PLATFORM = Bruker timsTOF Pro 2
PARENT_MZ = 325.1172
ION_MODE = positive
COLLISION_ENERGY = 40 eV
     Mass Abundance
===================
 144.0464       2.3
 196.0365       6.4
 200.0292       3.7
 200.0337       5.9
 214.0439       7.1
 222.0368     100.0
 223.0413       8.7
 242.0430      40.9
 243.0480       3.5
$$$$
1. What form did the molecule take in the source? [M+NH4]+
2. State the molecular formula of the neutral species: C16H12F3NO2
3. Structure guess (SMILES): O=C1C2C3C=CC(C3)C2C(=O)N1c1cccc(C(F)(F)F)c1
